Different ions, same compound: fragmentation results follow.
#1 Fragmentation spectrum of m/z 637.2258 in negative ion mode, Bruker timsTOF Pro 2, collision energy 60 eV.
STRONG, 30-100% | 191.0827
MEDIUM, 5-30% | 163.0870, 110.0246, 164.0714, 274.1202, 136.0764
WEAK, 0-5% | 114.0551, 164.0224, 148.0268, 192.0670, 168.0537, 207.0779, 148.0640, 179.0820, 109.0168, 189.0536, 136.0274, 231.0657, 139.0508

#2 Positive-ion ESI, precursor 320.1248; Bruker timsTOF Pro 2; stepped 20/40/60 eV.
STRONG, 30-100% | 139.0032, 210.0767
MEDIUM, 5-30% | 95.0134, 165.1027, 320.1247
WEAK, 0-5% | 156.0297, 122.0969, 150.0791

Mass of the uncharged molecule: 319.1165 from 637.2258 as [2M-H]-, 319.1175 from 320.1248 as [M+H]+.
Question: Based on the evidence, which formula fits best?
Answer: C15H17N3O5
Question: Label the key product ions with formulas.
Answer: from the [M+H]+ precursor, 210.0767 C10H12NO4+, 165.1027 C9H13N2O+, 156.0297 C6H6NO4+, 139.0032 C6H3O4+, 95.0134 C5H3O2+
Question: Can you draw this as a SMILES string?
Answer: CC(C)C(NC(=O)c1ccc(C(=O)O)o1)c1nc(C2CC2)no1
